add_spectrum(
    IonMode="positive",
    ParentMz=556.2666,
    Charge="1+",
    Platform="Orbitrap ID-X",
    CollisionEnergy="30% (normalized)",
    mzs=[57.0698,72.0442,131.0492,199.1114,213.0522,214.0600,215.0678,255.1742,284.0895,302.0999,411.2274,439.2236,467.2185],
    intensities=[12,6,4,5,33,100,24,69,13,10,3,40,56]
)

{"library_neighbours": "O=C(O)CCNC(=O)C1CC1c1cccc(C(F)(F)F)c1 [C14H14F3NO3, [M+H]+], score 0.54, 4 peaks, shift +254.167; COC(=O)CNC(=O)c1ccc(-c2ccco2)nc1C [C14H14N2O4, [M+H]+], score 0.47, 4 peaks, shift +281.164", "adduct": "[M+H]+", "neutral_mass": "555.2596", "formula": "C32H36F3NO4", "fragments": "284.0895 C14H13F3NO2+; 255.1742 C18H23O+; 215.0678 C11H10F3O+; 214.0600 C11H9F3O+; 213.0522 C11H8F3O+", "diagnostic_ions": "57.0698 = butyl cation", "smiles": "Cc1cc(OC(CCC(F)(F)F)c2ccc(C(=O)NCCC(=O)O)cc2)cc(C)c1-c1ccc(C(C)(C)C)cc1", "name": "Adomeglivant"}
